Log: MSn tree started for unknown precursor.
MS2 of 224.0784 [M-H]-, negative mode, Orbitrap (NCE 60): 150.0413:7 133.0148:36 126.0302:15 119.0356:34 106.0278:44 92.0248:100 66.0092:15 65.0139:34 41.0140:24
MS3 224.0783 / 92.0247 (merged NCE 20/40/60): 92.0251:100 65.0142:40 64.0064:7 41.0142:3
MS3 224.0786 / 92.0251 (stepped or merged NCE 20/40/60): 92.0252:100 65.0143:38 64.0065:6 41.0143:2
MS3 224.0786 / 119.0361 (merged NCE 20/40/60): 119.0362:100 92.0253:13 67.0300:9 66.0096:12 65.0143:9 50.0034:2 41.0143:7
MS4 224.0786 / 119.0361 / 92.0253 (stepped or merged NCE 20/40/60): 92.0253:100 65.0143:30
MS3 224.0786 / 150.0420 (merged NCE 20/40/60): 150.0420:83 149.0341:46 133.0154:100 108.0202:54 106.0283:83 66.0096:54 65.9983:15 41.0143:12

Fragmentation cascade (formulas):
C8H10N5O3-, minus C3H7NO3 gives C5H3N4-, minus CHN gives C4H2N3-
C8H10N5O3-, minus C3H6O2 gives C5H4N5O-
Question: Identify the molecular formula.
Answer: C8H11N5O3
Question: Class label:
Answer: Organoheterocyclic compounds > Imidazopyrimidines > Purines and purine derivatives
Question: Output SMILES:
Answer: Nc1nc(=O)c2ncn(COCCO)c2[nH]1
Question: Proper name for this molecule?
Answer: acyclovir
